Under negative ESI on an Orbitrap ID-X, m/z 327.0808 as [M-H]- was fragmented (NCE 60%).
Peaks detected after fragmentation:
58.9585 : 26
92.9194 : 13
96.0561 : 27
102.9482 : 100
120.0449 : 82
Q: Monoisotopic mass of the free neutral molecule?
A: 328.0882
Q: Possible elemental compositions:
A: C17H16N2O3S (-0.3 ppm), C11H15F3N2O6 (-0.4 ppm), C11H17N6O2PS (+2.9 ppm), C17H14ClFN4 (-3.1 ppm), C19H17ClO3 (+4.4 ppm); 39 CHNOPSFCl formulas within 5 ppm
Q: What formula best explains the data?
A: C17H16N2O3S
Q: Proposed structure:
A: O=C(Cn1c(=O)oc2ccccc21)NCC1(c2ccsc2)CC1
